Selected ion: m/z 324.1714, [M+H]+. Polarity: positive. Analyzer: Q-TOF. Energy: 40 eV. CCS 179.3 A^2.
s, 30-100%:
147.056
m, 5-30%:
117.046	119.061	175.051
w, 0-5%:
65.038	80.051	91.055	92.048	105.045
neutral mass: 323.1634
formula: C19H21N3O2
precursor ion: C19H22N3O2+
smiles: Cc1ccn(CC(=O)NCC(C)(C)c2ccccc2)c(=O)c1C#N
name: 2-(3-cyano-4-methyl-2-oxo-1,2-dihydropyridin-1-yl)-N-(2-methyl-2-phenylpropyl)acetamide
